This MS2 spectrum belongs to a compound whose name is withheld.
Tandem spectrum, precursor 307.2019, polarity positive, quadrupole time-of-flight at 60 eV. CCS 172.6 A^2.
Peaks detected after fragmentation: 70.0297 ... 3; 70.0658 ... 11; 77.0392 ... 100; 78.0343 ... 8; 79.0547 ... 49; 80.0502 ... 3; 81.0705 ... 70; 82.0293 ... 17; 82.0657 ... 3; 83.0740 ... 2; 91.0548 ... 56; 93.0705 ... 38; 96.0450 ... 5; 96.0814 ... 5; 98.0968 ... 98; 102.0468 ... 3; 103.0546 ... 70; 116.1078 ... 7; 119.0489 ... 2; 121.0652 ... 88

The [M+H]+ assignment implies a neutral mass of 307.2019 - 1.0073 = 306.1946 Da.
formula_candidates=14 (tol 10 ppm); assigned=C17H26N2O3; error=+0.9 ppm; rdbe=6
Fragment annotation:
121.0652 C8H9O+, loss of C9H18N2O2
103.0546 C8H7+, loss of C9H20N2O3
98.0968 C6H12N+, loss of C11H15NO3
81.0705 C6H9+, loss of C11H18N2O3
77.0392 C6H5+, loss of C11H22N2O3; phenyl
Product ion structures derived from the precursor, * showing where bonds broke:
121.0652 *c1ccc(OCC)cc1
103.0546 *CCc1ccc(*)cc1
98.0968 *C1CCC(C)N(*)C1
77.0392 *c1ccc(*)cc1
It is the C17H26N2O3 compound drawn as CCOc1ccc(CCNC(=O)N2CC(O)CCC2C)cc1.
